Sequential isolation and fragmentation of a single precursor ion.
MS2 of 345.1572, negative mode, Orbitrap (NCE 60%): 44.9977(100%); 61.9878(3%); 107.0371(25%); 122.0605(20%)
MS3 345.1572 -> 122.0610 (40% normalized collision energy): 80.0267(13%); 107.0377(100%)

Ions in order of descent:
C17H21N4O4- -(C10H13N3O3)-> C7H8NO-
Adduct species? [M+HCOO]-
Formula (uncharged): C16H20N4O2
Annotated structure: COc1cccc(NC(=O)NC2CCCc3nn(C)cc32)c1
